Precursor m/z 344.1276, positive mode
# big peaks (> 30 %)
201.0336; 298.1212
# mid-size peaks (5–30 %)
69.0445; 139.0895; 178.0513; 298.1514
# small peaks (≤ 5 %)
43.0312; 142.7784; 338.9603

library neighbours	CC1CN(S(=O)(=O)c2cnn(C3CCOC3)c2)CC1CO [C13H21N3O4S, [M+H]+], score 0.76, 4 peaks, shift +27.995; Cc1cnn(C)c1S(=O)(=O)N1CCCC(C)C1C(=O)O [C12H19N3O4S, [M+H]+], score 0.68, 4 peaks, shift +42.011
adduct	[M+H]+
candidate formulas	C10H17F4N7S (+0.3 ppm), C14H21N3O5S (+0.4 ppm), C10H20F2N5O4P (-5.2 ppm), C14H18FN3O6 (+6.9 ppm), C14H21F4NO2S (-7.5 ppm); 68 CHNOPSFCl formulas within 10 ppm
formula	C14H21N3O5S
fragments	298.1212 C13H20N3O3S+, 201.0336 C7H9N2O3S+, 69.0445 C3H5N2+
neutral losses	CH2O2 (formic acid (or H2O + CO)) to 298.1212
rdbe	6
smiles	CC1(C)CCN(S(=O)(=O)c2cnn(C3CCOC3)c2)C1C(=O)O
instrument	Bruker timsTOF Pro 2
collision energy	40 eV
ccs	167.8
